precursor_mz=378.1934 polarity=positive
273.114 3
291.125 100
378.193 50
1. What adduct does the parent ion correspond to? [M+H]+
2. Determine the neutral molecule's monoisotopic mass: 377.1852
3. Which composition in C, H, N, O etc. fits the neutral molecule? C21H23N5O2
4. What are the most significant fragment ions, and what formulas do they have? 291.125 C17H15N4O+
5. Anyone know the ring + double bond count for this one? 13
6. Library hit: N-{2-methyl-5-[(morpholin-4-yl)methyl]phenyl}-4-(1H-pyrazol-1-yl)pyridine-2-carboxamide
7. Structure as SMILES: Cc1ccc(CN2CCOCC2)cc1NC(=O)c1cc(-n2cccn2)ccn1
8. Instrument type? Bruker timsTOF Pro 2
9. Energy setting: 20 eV
10. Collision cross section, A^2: 199.7
